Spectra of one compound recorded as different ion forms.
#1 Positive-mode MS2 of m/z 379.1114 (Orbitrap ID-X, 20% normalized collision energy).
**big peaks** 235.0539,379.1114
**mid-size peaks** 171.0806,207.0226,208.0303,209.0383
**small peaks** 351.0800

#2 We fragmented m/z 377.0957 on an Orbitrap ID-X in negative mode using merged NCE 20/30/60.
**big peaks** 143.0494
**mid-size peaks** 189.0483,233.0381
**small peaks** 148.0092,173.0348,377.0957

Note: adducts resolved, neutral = 378.1041 from 379.1114 as [M+H]+; 378.1030 from 377.0957 as [M-H]-.
Formula	C21H18N2O3S
Fragments	from the [M-H]- precursor, 233.0381 C11H9N2O2S-, 189.0483 C10H9N2S-, 148.0092 C7H4N2S-
Smiles	c1(SCCOc2cccc3ccccc23)nc2ccccc2n1CC(=O)O
